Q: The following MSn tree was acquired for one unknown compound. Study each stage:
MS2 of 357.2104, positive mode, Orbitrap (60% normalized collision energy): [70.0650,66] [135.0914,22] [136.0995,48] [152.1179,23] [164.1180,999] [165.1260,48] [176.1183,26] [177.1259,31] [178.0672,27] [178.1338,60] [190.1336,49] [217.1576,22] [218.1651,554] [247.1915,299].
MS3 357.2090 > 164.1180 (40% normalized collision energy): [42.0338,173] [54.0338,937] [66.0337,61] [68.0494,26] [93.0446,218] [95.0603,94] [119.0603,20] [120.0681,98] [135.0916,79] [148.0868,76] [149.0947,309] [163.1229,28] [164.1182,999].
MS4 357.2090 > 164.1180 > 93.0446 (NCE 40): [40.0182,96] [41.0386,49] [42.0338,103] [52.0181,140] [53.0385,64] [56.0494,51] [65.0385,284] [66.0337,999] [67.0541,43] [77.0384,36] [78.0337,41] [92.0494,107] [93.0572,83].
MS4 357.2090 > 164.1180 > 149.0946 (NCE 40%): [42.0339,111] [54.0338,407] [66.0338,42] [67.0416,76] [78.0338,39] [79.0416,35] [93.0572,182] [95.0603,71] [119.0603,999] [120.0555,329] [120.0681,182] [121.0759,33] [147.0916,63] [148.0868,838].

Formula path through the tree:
C17H27F2N4O2+ -(C8H13F2NO2)-> C9H14N3+ -(C4H9N)-> C5H5N2+
C17H27F2N4O2+ -(C8H13F2NO2)-> C9H14N3+ -(CH3)-> C8H11N3+
Adduct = [M+H]+
Formula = C17H26F2N4O2
Smiles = N1(c2cc(C)nc(C(C)C)n2)CCC(N(C)C(=O)COC(F)F)CC1
